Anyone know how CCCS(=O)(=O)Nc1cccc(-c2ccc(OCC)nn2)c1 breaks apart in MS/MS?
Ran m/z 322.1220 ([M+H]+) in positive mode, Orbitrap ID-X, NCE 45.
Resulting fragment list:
[294.0910,31] C13H16N3O3S+; [215.1055,650]; [188.0953,22]; [188.0812,31] C10H10N3O+; [187.0741,999] C10H9N3O+; [186.0664,26] C10H8N3O+; [160.0632,150]
